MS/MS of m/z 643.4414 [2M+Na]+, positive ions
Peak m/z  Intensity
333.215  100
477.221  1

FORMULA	C17H30N2O3
FRAGMENTS	333.215 C17H30N2NaO3+
INSTRUMENT	Bruker timsTOF Pro 2
COLLISION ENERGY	40 eV
CCS	264.6
